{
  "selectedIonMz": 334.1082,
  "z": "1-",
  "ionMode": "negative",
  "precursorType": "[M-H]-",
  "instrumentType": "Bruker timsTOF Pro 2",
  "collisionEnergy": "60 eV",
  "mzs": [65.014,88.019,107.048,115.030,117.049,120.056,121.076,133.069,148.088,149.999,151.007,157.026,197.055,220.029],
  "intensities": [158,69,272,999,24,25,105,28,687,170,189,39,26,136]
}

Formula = C15H18ClN5O2
Fragments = 107.048 C7H7O-
Smiles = CC1(C)CC(NC(=O)c2ccc(-n3cnnn3)cc2Cl)CCO1
